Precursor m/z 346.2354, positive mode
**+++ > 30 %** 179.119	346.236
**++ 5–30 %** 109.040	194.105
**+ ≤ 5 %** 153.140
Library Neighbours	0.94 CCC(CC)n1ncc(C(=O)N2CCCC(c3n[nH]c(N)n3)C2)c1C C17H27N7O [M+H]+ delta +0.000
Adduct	[M+H]+
Candidate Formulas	C17H27N7O (+1.2 ppm), C14H28FN7O2 (-2.1 ppm), C21H31NO3 (-6.6 ppm), C19H36ClNS (+7.0 ppm), C14H31N7OS (-8.6 ppm); 17 CHNOPSFCl formulas within 10 ppm
Formula	C17H27N7O
Precursor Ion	C17H28N7O+
Rdbe	8
Smiles	CCC(CC)n1ncc(C(=O)N2CCC(c3nnc(N)[nH]3)CC2)c1C
Instrument	Bruker timsTOF Pro 2
Collision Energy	20 eV
Ccs	189.1
